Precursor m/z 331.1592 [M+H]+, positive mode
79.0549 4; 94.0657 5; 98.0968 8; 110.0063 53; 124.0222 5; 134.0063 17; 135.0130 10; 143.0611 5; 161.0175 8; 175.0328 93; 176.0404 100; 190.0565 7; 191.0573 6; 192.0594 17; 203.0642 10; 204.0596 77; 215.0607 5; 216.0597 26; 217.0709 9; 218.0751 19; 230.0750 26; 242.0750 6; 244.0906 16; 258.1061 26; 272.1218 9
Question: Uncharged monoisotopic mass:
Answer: 330.1514
Question: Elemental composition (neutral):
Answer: C17H22N4OS
Question: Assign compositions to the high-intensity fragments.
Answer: 258.1061 C14H16N3S+; 216.0597 C11H10N3S+; 204.0596 C10H10N3S+; 176.0404 C9H8N2S+; 175.0328 C9H7N2S+
Question: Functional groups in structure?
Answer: amide, piperidine, thiophene, pyrimidine
Question: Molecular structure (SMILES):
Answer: CC(=O)NCC1CCN(c2cc(C)nc(-c3cccs3)n2)CC1
Question: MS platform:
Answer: Bruker timsTOF Pro 2
Question: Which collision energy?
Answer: 60 eV
Question: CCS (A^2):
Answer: 182.8
